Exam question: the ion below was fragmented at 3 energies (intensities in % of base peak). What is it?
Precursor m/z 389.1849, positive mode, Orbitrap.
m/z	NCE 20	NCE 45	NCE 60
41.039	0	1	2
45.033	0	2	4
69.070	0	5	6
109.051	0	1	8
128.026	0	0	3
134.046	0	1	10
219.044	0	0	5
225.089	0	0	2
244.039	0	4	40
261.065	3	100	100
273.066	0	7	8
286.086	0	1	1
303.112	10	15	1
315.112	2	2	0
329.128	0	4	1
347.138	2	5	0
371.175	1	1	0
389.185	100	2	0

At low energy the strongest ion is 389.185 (C19H26ClN6O+), but at high energy 261.065 (C11H10ClN6+) outgrows it.
Adduct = [M+H]+
Fragments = 303.112 C14H16ClN6+, 261.065 C11H10ClN6+, 244.039 C11H7ClN5+
Formula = C19H25ClN6O
Smiles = c1(Nc2nc(NC(CO)C(C)C)nc3c2ncn3C(C)C)cccc(Cl)c1
Name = purvalanol A
